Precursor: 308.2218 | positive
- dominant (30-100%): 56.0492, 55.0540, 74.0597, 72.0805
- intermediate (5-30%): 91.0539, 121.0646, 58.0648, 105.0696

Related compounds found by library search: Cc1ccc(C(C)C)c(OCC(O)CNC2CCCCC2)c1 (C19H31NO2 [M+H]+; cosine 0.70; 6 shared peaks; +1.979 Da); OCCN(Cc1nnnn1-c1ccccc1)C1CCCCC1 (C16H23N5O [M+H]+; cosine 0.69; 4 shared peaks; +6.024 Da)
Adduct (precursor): [M+H]+
Formulas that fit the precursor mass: C18H29NO3 (-0.7 ppm), C11H29N7OS (-2.9 ppm), C11H26FN7O2 (+4.3 ppm); 7 CHNOPSFCl formulas within 5 ppm
What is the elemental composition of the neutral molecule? C18H29NO3
Peak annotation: 91.0539 C7H7+; 74.0597 C3H8NO+; 72.0805 C4H10N+; 56.0492 C3H6N+; 55.0540 C4H7+
What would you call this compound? Levobetaxolol
2D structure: CC(C)NCC(O)COc1ccc(CCOCC2CC2)cc1
Instrument: Orbitrap ID-X
CE: NCE 60%
